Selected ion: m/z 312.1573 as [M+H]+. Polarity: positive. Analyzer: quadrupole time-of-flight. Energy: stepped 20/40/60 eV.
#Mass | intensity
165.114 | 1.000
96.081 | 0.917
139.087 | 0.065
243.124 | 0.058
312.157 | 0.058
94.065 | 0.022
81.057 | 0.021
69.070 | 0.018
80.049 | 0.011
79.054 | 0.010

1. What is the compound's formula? C15H17N7O
2. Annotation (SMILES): c1ccc(-c2noc(CN3CCCC3Cn3cncn3)n2)nc1
